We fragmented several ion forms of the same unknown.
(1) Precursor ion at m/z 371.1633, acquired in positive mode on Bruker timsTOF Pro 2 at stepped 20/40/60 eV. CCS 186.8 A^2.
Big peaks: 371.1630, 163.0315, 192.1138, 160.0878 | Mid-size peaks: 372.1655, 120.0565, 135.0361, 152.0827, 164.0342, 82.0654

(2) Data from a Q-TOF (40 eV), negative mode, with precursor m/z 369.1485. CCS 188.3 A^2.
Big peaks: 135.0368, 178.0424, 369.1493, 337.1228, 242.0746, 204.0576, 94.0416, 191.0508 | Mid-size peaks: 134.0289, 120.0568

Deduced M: 370.1560 from 371.1633 as [M+H]+, 370.1558 from 369.1485 as [M-H]-.
- Provide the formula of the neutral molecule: C18H19FN6O2
- Label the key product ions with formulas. from the [M+H]+ precursor, 163.0315 C8H4FN2O+; 135.0361 C7H4FN2+; 82.0654 C5H8N+
- Translate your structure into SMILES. COC1CC(CNC(=O)c2cc(F)cc3[nH]cnc23)N(c2ccncn2)C1
